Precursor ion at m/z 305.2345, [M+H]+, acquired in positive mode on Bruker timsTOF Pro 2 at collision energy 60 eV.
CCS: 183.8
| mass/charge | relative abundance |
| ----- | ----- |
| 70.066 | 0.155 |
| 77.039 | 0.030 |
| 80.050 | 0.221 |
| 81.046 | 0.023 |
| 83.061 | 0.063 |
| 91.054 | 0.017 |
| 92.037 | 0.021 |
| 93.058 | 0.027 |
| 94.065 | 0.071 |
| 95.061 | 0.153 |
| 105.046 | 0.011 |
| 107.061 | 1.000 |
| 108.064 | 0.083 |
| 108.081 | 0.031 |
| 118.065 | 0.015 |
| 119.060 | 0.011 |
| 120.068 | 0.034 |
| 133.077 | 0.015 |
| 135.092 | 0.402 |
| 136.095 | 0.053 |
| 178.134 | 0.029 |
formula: C17H28N4O
smiles: Cc1n[nH]cc1C1CCN(CC(=O)N2CCCCC2C)CC1
name: 2-[4-(3-methyl-1H-pyrazol-4-yl)piperidin-1-yl]-1-(2-methylpiperidin-1-yl)ethan-1-one
